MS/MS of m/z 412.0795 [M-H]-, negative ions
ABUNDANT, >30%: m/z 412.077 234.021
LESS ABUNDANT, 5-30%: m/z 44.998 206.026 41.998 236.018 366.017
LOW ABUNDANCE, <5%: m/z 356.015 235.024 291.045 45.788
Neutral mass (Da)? 413.0868
Formula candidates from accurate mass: C20H19N3O3S2 (0.0 ppm), C14H24ClF4NO2S2 (-1.3 ppm), C13H16N7O7P (+4.6 ppm); 110 CHNOPSFCl formulas within 5 ppm
Formula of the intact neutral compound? C20H19N3O3S2
Instrument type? Orbitrap ID-X
Energy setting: NCE 20%
